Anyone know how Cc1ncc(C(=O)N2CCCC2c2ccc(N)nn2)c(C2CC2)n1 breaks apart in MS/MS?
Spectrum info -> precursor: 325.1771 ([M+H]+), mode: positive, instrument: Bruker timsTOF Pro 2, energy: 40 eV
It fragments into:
92.0501 30
106.0657 23
120.0446 18
131.0607 12
133.0638 33
133.0767 48
148.0875 100
161.0712 97
Collision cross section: 182.2
